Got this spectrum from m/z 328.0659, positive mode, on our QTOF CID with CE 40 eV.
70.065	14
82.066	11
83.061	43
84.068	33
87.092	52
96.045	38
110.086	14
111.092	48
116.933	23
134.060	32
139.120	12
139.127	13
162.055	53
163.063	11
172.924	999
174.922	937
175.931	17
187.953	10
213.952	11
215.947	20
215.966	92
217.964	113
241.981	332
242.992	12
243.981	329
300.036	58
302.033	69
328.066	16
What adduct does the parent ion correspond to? [M+H]+
Mass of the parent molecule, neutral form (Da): 327.0582
Identify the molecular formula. C13H18BrN3O2
Neutral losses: C2H4 (ethylene) to 300.036
Structure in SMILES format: C(=O)(c1ccc(Br)o1)N1CCC(N2CCNCC2)C1
Give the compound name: 1-[1-(5-bromofuran-2-carbonyl)pyrrolidin-3-yl]piperazine
